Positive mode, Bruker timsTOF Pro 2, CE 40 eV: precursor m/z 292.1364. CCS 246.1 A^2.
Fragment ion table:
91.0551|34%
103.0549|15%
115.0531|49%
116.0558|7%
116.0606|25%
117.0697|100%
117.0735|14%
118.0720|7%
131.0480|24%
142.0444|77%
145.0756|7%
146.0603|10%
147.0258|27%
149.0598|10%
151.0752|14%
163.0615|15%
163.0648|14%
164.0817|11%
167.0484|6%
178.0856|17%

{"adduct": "[M+H]+", "formula": "C16H21NO2S", "smiles": "O=C(CS(=O)CC=Cc1ccccc1)NC1CCCC1"}
